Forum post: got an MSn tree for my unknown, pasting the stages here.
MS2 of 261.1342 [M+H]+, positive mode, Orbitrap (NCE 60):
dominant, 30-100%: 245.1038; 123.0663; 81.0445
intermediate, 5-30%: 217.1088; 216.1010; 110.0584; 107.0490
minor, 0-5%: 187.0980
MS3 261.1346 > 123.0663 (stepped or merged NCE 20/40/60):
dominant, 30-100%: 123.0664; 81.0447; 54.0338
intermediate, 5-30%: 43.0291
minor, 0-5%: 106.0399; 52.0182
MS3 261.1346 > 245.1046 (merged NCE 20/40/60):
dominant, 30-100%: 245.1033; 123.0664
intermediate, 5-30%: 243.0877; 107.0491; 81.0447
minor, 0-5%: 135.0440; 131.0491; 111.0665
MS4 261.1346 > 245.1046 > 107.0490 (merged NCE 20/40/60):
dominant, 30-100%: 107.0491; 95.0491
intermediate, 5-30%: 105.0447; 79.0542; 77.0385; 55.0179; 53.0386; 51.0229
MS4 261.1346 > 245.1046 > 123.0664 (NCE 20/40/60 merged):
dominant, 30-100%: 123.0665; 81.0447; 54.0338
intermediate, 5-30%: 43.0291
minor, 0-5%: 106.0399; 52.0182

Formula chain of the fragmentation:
C13H17N4O2+ -(C8H10O2)-> C5H7N4+
C13H17N4O2+ -(CH4)-> C12H13N4O2+ -(C5H6N4O)-> C7H7O+
C13H17N4O2+ -(CH4)-> C12H13N4O2+ -(C7H6O2)-> C5H7N4+
Q: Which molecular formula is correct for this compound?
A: C13H16N4O2
Q: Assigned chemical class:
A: Methoxybenzenes
Q: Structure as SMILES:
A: c1c(Cc2cnc(N)nc2N)ccc(OC)c1OC
Q: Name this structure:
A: Diaveridine
